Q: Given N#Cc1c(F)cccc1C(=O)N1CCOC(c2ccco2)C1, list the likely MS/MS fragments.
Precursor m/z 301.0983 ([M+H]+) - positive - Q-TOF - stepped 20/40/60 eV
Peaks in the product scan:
m/z;интенсивность;отнесение
100.019;186;C7H2N+
120.025;336;C7H3FN+
122.061;158;
148.022;1000;C8H3FNO+
153.079;260;
192.047;123;C10H7FNO2+
219.057;113;C11H8FN2O2+
301.099;162;C16H14FN2O3+
CCS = 163.2
